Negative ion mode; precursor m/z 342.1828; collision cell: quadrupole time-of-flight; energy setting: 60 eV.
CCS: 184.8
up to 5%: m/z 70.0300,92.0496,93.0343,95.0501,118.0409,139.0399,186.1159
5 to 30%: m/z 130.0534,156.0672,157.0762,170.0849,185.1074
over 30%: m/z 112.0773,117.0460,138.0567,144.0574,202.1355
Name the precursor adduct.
[M-H]-
What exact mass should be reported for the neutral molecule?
343.1896
Which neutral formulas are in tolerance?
C19H25N3O3 (+1.4 ppm), C17H22FN7 (-5.8 ppm), C19H28ClF2N (+6.5 ppm), C15H31ClFNO4 (-7.2 ppm), C14H31F2N3S2 (-7.8 ppm); 39 CHNOPSFCl formulas within 10 ppm
Q: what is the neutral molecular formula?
C19H25N3O3
Annotate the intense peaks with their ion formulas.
202.1355 C12H16N3-, 185.1074 C12H13N2-, 157.0762 C10H9N2-, 156.0672 C7H10NO3-, 144.0574 C8H6N3-, 138.0567 C7H8NO2-, 117.0460 C7H5N2-, 112.0773 C6H10NO-
Sum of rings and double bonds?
9
Name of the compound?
rac-(1R,3S)-3-{[1-(1H-1,3-benzodiazol-2-yl)-2-methylbutyl]carbamoyl}cyclopentane-1-carboxylic acid
Tentative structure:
CCC(C)C(NC(=O)C1CCC(C(=O)O)C1)c1nc2ccccc2[nH]1
